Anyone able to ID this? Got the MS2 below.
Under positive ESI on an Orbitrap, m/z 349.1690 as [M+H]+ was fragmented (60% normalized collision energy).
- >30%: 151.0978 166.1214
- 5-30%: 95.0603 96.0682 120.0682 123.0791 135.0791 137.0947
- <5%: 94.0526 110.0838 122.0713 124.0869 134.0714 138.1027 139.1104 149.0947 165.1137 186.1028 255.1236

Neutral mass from [M+H]+: 349.1690 - 1.0073 = 348.1617 Da.
The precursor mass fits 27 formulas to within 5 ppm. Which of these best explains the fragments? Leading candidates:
C17H24N4O2S -0.8 ppm, 100%
C15H18F2N8 -1.5 ppm, 100%
C12H25ClN8S +1.7 ppm, 100%
Explained-intensity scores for C17H24N4O2S and C15H18F2N8 are indistinguishable; the molecular formula is C17H24N4O2S (-0.8 ppm, RDBE 8).
Proposed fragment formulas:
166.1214 C8H14N4+, loss of C9H11O2S
151.0978 C7H11N4+, loss of C10H14O2S
137.0947 C7H11N3+, loss of C10H14NO2S
135.0791 C7H9N3+, loss of C10H16NO2S
123.0791 C6H9N3+, loss of C11H16NO2S
Fragmentation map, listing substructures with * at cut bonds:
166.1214 *Nc1c(C)nc(N(C)C)nc1C
123.0791 *Nc1c(C)nc(*)nc1C
All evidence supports C17H24N4O2S with the connectivity Cc1cc(C)c(S(=O)(=O)Nc2c(C)nc(N(C)C)nc2C)cc1C.
